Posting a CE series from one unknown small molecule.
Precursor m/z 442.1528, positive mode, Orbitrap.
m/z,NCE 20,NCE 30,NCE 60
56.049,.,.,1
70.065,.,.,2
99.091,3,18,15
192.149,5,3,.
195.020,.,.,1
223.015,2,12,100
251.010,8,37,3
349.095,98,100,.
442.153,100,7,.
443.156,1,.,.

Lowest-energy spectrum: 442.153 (C23H25ClN3O4+) on top. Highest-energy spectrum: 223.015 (C11H8ClO3+) on top.
Precursor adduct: [M+H]+. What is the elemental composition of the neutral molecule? C23H24ClN3O4. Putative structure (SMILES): C1CN(C(=O)Cc2c(C)c3cc(Cl)c(O)cc3oc2=O)CCN1CCc1ccccn1.
